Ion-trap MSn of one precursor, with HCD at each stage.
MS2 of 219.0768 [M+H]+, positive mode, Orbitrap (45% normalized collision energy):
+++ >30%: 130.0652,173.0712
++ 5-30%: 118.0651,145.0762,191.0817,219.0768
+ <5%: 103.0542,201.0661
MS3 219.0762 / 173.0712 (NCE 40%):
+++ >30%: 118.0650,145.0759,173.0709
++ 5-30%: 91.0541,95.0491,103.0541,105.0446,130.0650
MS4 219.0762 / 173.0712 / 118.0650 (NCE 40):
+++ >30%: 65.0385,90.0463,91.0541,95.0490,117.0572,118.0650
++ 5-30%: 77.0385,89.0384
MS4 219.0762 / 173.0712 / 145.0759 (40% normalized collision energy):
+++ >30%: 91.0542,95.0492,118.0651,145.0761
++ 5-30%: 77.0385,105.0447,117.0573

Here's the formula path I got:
C11H11N2O3+, minus CH2O2 gives C10H9N2O+, minus C2HNO gives C8H8N+
C11H11N2O3+, minus CH2O2 gives C10H9N2O+, minus CO gives C9H9N2+
Formula: C11H10N2O3
Smiles: Cc1c[nH]c(=O)n1-c1cccc(C(=O)O)c1
